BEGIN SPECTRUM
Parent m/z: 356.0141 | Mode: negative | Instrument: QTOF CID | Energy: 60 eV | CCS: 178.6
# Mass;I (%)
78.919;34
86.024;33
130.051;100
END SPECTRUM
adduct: [M-H]-
neutral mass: 357.0212
formula: C14H16BrNO5
precursor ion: C14H15BrNO5-
fragments: 130.051 C5H8NO3-; 86.024 C3H4NO2-; 78.919 Br-
groups: carboxylic acid; amide; benzene ring; aryl bromide
smiles: O=C(O)CC(NC(=O)C1COCCO1)c1cccc(Br)c1
